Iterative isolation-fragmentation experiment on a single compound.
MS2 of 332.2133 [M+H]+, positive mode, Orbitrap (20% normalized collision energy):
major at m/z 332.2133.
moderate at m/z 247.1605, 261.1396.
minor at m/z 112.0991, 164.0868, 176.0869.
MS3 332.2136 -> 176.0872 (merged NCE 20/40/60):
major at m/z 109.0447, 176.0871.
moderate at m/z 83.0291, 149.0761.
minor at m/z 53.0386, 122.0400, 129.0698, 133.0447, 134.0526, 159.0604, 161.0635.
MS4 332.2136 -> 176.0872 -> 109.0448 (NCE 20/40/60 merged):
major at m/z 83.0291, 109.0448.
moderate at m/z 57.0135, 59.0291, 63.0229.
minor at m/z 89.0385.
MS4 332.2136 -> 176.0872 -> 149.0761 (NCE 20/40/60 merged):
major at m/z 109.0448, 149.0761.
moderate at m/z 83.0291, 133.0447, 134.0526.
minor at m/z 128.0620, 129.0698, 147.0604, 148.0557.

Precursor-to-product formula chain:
C19H27FN3O+ -(C8H16N2O)-> C11H11FN+ -(C4H5N)-> C7H6F+
C19H27FN3O+ -(C8H16N2O)-> C11H11FN+ -(CHN)-> C10H10F+
{"formula": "C19H26FN3O", "smiles": "O=C(NC1CC1)C(c1ccc(F)cc1)N1CCC(N2CCCC2)C1"}
